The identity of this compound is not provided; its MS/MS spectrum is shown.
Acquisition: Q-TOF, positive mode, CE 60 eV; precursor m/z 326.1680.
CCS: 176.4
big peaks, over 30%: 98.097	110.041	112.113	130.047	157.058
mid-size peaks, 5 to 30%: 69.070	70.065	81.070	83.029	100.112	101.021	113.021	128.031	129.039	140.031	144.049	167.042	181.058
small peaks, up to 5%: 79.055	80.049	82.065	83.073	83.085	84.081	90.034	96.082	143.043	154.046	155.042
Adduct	[M+H]+
Neutral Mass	325.1602
Precursor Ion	C16H22F2N3O2+
Fragments	181.058 C9H7F2N2+; 157.058 C7H7F2N2+; 130.047 C6H6F2N+; 112.113 C7H14N+; 98.097 C6H12N+
Formula	C16H21F2N3O2
Rdbe	7
Groups	amide; aniline nitrogen; benzene ring; piperidine; aryl fluoride
Smiles	CC(=O)Nc1cc(F)c(F)cc1NCC(=O)N1CCCC(C)C1
